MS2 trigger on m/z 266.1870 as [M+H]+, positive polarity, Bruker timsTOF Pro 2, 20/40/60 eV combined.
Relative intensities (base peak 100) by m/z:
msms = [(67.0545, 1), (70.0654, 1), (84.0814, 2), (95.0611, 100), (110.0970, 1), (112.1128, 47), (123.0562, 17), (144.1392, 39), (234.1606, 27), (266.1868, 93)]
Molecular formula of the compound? C14H23N3O2. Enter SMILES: COCC1CCCCN(C(=O)Cc2cc(C)[nH]n2)C1.
